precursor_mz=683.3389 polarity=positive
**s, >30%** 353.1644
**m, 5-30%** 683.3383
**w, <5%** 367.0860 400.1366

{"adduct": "[2M+Na]+", "neutral_mass": "330.1744", "formula": "C19H23FN2O2", "instrument": "Bruker timsTOF Pro 2", "collision_energy": "20 eV", "ccs": "256.7"}
